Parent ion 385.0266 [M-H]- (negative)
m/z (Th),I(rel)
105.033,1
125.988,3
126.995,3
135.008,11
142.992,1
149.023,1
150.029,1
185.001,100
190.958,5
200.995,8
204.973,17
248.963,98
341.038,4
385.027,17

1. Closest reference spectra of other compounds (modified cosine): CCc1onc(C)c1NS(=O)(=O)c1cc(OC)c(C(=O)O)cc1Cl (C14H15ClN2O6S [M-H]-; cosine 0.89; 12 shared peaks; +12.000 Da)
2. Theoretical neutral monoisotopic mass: 386.0339
3. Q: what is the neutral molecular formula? C15H15ClN2O6S
4. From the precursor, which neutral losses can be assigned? CO2 (carbon dioxide) to 341.038
5. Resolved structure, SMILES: COc1cc(S(=O)(=O)Nc2c(C)noc2C2CC2)c(Cl)cc1C(=O)O
6. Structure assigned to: 5-chloro-4-[(5-cyclopropyl-3-methyl-1,2-oxazol-4-yl)sulfamoyl]-2-methoxybenzoic acid
7. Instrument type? Bruker timsTOF Pro 2
8. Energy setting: 20 eV
9. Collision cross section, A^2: 187.5
